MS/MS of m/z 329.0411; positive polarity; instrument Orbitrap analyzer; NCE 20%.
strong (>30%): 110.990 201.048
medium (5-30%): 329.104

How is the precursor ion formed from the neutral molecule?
[M+H]+
What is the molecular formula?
C16H12N2O2S2
Give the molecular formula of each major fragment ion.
201.048 C11H9N2S+, 110.990 C5H3OS+
Compound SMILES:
O=C(Nc1ccccc1NC(=O)c1cccs1)c1cccs1
